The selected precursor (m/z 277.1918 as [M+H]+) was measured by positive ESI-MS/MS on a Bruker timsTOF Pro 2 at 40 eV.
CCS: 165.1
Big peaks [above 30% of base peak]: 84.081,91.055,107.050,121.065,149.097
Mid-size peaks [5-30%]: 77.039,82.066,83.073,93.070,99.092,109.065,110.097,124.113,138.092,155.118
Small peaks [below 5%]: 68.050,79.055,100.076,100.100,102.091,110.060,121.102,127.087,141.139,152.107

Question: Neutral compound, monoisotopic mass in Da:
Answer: 276.1838
Question: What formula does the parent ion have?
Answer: C16H25N2O2+
Question: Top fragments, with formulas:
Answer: 121.065 C8H9O+; 91.055 C7H7+; 84.081 C5H10N+
Question: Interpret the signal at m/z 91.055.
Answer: C7H7+
Question: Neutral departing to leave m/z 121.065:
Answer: C8H16N2O
Question: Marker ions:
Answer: 84.081 = tetrahydropyridinium (piperidine type)
Question: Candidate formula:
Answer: C16H24N2O2
Question: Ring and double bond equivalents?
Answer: 6
Question: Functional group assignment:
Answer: amide, primary amine, benzene ring, piperidine
Question: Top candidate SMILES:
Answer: CCC(Oc1ccccc1C)C(=O)N1CCCC(N)C1
